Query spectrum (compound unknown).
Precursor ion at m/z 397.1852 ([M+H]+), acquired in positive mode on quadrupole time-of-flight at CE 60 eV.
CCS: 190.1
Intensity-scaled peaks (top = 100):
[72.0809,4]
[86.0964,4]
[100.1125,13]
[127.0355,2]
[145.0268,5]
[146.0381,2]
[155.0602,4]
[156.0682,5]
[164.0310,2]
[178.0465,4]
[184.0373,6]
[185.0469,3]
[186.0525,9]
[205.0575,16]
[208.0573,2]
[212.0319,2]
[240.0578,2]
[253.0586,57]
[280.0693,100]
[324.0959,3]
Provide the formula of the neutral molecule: C19H23F3N4O2
Which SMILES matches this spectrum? CCN(CC)CCNC(=O)c1nn(-c2ccccc2C(F)(F)F)c(C)cc1=O
What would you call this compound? N-[2-(diethylamino)ethyl]-6-methyl-4-oxo-1-[2-(trifluoromethyl)phenyl]-1,4-dihydropyridazine-3-carboxamide
